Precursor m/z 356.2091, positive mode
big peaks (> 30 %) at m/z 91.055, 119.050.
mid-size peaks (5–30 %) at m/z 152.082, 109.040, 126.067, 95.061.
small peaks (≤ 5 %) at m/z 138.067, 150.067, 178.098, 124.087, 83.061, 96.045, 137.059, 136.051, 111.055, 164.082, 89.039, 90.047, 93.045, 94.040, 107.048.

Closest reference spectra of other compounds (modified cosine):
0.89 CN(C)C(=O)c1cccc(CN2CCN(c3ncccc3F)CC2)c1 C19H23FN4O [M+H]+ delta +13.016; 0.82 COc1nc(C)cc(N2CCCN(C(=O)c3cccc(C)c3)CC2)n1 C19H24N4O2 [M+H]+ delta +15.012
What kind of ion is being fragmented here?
[M+H]+
What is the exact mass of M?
355.2008
Candidate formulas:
C19H25N5O2 (+2.8 ppm), C16H29N5O2S (-6.7 ppm), C12H30FN7S2 (+8.5 ppm), C12H30N5O5P (+9.5 ppm); 33 CHNOPSFCl formulas within 10 ppm
Assigned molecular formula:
C19H25N5O2
Do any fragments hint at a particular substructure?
91.055 = benzyl/tropylium
Structure, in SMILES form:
COc1ccnc(N2CCN(Cc3cccc(C(=O)N(C)C)c3)CC2)n1
Instrument:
Bruker timsTOF Pro 2
CE:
60 eV
CCS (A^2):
177.3
